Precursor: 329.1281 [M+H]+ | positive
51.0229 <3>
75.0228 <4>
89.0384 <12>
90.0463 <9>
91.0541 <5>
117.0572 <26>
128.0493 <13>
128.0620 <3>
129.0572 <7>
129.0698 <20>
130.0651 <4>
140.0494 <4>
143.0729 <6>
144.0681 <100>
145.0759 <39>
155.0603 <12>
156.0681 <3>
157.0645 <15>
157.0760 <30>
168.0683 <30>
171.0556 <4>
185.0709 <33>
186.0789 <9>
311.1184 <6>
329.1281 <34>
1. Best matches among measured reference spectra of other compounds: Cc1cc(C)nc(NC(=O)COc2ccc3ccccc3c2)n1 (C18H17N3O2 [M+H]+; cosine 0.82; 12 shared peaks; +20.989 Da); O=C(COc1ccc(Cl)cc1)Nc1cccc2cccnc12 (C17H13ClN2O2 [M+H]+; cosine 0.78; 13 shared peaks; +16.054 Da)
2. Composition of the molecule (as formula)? C21H16N2O2
3. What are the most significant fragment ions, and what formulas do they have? 185.0709 C11H9N2O+, 145.0759 C9H9N2+, 144.0681 C9H8N2+
4. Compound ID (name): 2-naphthalen-1-yloxy-N-quinolin-8-ylacetamide
5. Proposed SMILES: O=C(COc1cccc2ccccc12)Nc1cccc2cccnc12
6. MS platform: Orbitrap ID-X, MSn scans merged into one pseudo-MS2
7. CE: stepped or merged NCE 20/30/40/60
